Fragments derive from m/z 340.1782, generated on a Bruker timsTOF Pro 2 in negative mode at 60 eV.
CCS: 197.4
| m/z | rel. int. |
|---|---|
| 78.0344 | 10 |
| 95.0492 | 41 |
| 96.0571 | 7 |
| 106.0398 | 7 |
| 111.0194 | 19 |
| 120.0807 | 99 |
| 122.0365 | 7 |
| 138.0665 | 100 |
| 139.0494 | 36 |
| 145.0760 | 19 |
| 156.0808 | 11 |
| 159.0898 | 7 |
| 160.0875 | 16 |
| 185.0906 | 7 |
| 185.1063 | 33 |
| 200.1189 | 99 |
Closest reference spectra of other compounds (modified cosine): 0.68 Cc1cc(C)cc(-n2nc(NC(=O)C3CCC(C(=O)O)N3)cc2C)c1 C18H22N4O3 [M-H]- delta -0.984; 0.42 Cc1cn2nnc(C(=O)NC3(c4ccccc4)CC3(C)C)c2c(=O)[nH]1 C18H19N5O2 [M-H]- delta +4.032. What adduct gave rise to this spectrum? [M-H]-. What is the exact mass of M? 341.1852. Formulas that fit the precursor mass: C18H23N5O2 (+0.9 ppm), C15H27ClF3N3 (+2.7 ppm), C13H23F4N5O (+4.7 ppm), C16H22F3N5 (+8.0 ppm); 32 CHNOPSFCl formulas within 10 ppm. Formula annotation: C18H23N5O2. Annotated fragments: 200.1189 C12H14N3-; 160.0875 C9H10N3-; 156.0808 C11H10N-; 138.0665 C6H8N3O-; 122.0365 C5H4N3O-; 111.0194 C4H3N2O2-; 96.0571 C4H6N3-; 78.0344 C5H4N-. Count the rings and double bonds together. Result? 10. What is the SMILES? Cc1cc(C)cc(-n2nc(NC(=O)C3CCCN3C(N)=O)cc2C)c1.
